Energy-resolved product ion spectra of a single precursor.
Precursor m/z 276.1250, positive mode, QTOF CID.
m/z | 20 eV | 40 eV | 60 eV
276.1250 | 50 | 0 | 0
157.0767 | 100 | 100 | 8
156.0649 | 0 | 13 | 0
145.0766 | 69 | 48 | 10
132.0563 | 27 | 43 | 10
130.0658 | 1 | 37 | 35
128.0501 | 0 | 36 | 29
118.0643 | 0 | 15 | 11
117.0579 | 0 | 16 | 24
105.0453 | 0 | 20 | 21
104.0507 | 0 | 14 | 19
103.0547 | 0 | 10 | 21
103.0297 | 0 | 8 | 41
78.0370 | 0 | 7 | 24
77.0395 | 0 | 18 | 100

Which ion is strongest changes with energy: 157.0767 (C10H9N2+) at the low end, 77.0395 (C6H5+) at the high end.
Precursor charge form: [M+H]+
Key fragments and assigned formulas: 157.0767 C10H9N2+, 145.0766 C9H9N2+, 132.0563 C7H6N3+, 128.0501 C9H6N+, 105.0453 C6H5N2+, 103.0297 C6H3N2+, 77.0395 C6H5+
From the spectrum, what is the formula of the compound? C16H13N5
Structural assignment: N#Cc1cccnc1NCc1cnn(-c2ccccc2)c1
